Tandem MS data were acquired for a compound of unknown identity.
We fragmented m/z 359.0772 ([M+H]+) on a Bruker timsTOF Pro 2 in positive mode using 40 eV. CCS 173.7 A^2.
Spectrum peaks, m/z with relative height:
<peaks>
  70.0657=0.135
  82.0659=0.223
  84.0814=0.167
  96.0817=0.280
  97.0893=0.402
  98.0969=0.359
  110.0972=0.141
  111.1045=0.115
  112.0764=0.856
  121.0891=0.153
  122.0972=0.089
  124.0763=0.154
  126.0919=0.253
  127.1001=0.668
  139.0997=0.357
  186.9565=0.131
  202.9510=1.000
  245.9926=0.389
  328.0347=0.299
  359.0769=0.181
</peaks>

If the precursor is [M+H]+, then M = 359.0772 - 1.0073 = 358.0699 Da.
The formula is C15H20BrFN2O2 (+2.0 ppm, RDBE 6).
Proposed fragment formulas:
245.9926 C9H10BrFNO+, loss of C6H11NO
202.9510 C7H5BrFO+, loss of C8H16N2O
139.0997 C8H13NO+, loss of C7H8BrFNO
127.1001 C7H13NO+, loss of C8H8BrFNO
112.0764 C6H10NO+, loss of C9H11BrFNO
98.0969 C6H12N+, loss of C9H9BrFNO2
97.0893 C6H11N+, loss of C9H10BrFNO2
Substructures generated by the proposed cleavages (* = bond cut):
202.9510 *COc1ccc(Br)cc1F
139.0997 *CC(=O)N1CCCC(C*)C1
112.0764 *C(=O)N1CCCC(*)C1
97.0893 *CC1CCCN(*)C1
Identified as 2-(4-bromo-2-fluorophenoxy)-1-{3-[(methylamino)methyl]piperidin-1-yl}ethan-1-one (C15H20BrFN2O2); SMILES: CNCC1CCCN(C(=O)COc2ccc(Br)cc2F)C1
